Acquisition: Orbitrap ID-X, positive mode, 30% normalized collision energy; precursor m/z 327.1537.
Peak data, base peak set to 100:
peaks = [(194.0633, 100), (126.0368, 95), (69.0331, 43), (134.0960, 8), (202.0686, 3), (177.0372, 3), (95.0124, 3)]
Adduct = [M+H]+
Formula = C14H17F3N6
Smiles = FC(F)(F)c1ccc(N2CCN(CCn3ccnn3)CC2)nc1
